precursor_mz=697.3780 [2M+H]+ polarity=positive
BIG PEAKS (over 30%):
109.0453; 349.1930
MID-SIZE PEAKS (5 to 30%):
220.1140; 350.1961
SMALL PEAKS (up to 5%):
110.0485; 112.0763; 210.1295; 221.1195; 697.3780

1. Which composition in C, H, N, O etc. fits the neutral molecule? C19H25FN2O3
2. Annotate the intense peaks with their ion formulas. 112.0763 C6H10NO+; 109.0453 C7H6F+
3. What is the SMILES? C(OC1CCN(C(=O)C2CC(C)CC(=O)N2)CC1)c1ccc(F)cc1
4. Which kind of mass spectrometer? Bruker timsTOF Pro 2
5. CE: 20/40/60 eV combined
6. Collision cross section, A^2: 263.2
